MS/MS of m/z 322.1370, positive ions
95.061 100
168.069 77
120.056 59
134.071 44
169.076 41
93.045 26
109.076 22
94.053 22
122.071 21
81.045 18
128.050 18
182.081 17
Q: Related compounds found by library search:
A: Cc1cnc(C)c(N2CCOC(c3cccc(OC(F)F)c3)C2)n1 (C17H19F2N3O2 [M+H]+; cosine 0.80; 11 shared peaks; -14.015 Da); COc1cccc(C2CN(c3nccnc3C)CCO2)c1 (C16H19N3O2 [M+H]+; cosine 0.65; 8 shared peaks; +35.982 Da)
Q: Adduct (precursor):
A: [M+H]+
Q: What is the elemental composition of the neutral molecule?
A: C16H17F2N3O2
Q: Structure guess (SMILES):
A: Cc1nccnc1N1CCOC(c2cccc(OC(F)F)c2)C1
Q: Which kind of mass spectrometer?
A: Bruker timsTOF Pro 2
Q: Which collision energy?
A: 60 eV
Q: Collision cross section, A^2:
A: 165.5
